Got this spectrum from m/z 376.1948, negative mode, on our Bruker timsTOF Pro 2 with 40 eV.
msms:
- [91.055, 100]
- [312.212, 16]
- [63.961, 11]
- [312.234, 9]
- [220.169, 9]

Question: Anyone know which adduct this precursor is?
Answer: [M-H]-
Question: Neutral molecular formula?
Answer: C21H31NO3S
Question: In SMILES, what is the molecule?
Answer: O=C(CC1CCS(=O)(=O)C1)NC(Cc1ccccc1)CC1CCCCC1
